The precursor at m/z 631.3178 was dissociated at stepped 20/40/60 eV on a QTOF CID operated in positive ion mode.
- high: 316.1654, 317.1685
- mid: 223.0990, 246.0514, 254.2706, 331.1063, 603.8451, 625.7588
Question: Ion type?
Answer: [2M+H]+
Question: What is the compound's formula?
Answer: C15H20F3N3O
Question: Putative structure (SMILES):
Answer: O=C(NCC1CCN(C2CC2)CC1)c1c[nH]c(C(F)(F)F)c1
